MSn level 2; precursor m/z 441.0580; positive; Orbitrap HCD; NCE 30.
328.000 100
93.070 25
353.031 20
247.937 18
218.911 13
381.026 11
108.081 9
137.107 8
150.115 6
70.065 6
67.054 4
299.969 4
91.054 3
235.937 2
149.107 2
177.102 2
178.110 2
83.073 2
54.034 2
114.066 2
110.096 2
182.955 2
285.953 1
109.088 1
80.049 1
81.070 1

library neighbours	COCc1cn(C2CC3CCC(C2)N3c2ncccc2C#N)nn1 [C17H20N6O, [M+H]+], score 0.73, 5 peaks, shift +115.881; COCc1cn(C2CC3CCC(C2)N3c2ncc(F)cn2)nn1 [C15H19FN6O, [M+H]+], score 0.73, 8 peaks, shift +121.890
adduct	[M+H]+
formula	C17H21BrN4O3S
precursor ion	C17H22BrN4O3S+
fragments	328.000 C13H15BrNO2S+; 247.937 C7H7BrNO2S+; 93.070 C7H9+
smiles	COCc1cn(C2CC3CCC(C2)N3S(=O)(=O)c2ccccc2Br)nn1
